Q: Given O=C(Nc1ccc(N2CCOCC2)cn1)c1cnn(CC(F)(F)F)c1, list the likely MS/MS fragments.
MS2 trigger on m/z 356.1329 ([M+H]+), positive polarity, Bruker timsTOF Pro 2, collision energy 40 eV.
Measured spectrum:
strong (>30%): 163.0870 [C9H11N2O+] 177.0274 [C6H4F3N2O+] 338.1238 [C15H15F3N5O+]
medium (5-30%): 92.0498 119.0605 [C7H7N2+] 135.0920 [C8H11N2+] 181.0974 356.1326 [C15H17F3N5O2+]
weak (<5%): 106.0653 136.0766 206.0928 [C10H12N3O2+] 229.1081
